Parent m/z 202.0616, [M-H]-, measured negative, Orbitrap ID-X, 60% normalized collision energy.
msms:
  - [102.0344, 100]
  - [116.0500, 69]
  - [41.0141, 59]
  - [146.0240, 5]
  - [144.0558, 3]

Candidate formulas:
C7H13ClF3N (+0.1 ppm), C5H10ClN7 (+1.3 ppm), C10H9N3O2 (-3.0 ppm), C5H9F4N3O (+3.5 ppm)
Elemental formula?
C10H9N3O2
Which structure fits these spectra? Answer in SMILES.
O=C(O)Cn1cnc(-c2ccccc2)n1
